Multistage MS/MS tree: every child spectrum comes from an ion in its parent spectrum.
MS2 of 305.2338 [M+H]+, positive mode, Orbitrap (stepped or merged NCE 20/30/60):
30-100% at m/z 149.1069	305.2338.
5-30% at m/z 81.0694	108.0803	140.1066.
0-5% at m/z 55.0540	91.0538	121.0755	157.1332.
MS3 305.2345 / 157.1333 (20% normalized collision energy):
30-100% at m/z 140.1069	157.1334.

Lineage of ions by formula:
C17H29N4O+, minus C9H12N2 gives C8H17N2O+
1. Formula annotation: C17H28N4O
2. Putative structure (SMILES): Cc1nc(CNC(=O)C2CCN(C)C(C)C2)c2n1CCCC2
